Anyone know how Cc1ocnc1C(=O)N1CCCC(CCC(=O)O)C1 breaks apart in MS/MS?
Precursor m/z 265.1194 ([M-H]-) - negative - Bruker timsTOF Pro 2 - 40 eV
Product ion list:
66.000 = 19 <C3NO->; 156.103 = 100 <C8H14NO2->; 223.105 = 2
Collision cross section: 161.8
